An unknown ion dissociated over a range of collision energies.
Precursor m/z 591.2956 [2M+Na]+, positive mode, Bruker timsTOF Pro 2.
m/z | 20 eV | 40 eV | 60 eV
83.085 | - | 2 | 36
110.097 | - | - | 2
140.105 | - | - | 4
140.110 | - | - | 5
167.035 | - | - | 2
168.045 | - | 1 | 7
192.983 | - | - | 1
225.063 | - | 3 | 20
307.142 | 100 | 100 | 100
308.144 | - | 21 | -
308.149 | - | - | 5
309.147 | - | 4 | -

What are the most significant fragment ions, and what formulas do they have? 307.142 C17H20N2NaO2+, 225.063 C11H10N2NaO2+, 83.085 C6H11+. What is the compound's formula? C17H20N2O2. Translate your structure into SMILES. C1(C)(C(C)N(C)C(=O)c2cc(-c3ccccc3)on2)CC1.
